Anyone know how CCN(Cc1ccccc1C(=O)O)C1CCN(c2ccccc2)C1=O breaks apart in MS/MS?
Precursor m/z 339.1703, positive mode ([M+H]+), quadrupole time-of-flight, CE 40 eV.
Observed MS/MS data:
Strong (over 30%): m/z 106.066, 135.045, 162.092
Medium (5 to 30%): m/z 72.082, 77.040, 79.055, 134.061, 160.076
